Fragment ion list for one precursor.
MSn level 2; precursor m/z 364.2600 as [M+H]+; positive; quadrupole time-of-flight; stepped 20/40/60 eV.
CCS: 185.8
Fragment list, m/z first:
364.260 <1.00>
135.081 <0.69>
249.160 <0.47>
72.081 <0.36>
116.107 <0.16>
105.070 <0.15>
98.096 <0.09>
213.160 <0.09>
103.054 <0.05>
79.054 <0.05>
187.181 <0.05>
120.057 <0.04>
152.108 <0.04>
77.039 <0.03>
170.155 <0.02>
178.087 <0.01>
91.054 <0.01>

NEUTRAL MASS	363.2522
PRECURSOR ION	C20H34N3O3+
FRAGMENTS	249.160 C14H21N2O2+; 213.160 C11H21N2O2+; 135.081 C9H11O+; 116.107 C6H14NO+; 105.070 C8H9+; 103.054 C8H7+; 98.096 C6H12N+; 72.081 C4H10N+
DIAGNOSTIC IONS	77.039 = phenyl
FORMULA	C20H33N3O3
RDBE	6
GROUPS	methoxy; tertiary amine; urea; benzene ring; morpholine
SMILES	COc1ccc(CCNC(=O)NCC(C)(C)N2CC(C)OC(C)C2)cc1
